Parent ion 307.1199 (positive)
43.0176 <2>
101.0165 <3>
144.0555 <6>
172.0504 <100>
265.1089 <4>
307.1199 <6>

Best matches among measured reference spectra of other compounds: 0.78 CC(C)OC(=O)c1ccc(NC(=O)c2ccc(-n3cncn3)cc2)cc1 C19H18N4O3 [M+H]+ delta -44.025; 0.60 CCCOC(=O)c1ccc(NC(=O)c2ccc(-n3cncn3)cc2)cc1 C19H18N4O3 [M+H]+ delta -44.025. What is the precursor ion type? [M+H]+. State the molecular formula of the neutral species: C17H14N4O2. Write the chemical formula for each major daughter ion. 265.1089 C15H13N4O+; 172.0504 C9H6N3O+; 144.0555 C8H6N3+. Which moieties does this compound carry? amide, ketone, benzene ring, pyridine, pyrazole. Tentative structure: CC(=O)c1cccc(NC(=O)c2ccc(-n3cccn3)nc2)c1. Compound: N-(3-acetylphenyl)-6-(1H-pyrazol-1-yl)nicotinamide. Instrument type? Orbitrap ID-X. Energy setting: 45% (normalized).
